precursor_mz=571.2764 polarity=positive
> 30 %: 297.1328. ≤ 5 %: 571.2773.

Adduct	[2M+Na]+
Formula	C14H18N4O2
Precursor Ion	C28H36N8NaO4+
Instrument	Bruker timsTOF Pro 2
Collision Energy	20 eV
Ccs	238.3
